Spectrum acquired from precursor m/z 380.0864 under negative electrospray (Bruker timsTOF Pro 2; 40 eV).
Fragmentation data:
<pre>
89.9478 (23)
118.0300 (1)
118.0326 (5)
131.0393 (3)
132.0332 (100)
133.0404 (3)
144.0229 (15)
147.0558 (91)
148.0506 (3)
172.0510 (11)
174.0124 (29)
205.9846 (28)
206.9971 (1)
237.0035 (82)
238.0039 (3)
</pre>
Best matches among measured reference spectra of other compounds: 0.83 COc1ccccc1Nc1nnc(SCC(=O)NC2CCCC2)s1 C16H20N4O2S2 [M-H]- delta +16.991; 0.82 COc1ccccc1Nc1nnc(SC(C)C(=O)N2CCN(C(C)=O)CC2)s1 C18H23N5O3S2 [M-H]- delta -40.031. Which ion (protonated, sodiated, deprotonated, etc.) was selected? [M-H]-. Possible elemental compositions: C15H17ClFN7S (-0.5 ppm), C15H19N5O3S2 (+2.0 ppm), C14H15N5O8 (+4.2 ppm), C12H21ClN5O5P (-8.4 ppm), C12H20ClF4N3O2S (+9.4 ppm); 150 CHNOPSFCl formulas within 10 ppm. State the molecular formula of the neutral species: C15H19N5O3S2. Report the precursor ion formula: C15H18N5O3S2-. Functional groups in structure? amide; imide; methoxy; aniline nitrogen; urea; thioether; benzene ring. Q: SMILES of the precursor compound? CCNC(=O)NC(=O)C(C)Sc1nnc(Nc2ccccc2OC)s1.
